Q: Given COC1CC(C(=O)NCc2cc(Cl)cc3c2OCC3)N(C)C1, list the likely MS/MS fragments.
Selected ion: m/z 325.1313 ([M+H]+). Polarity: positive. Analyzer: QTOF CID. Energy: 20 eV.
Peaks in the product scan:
S >30%: 114.0922,325.1322
M 5-30%: 82.0658,167.0264
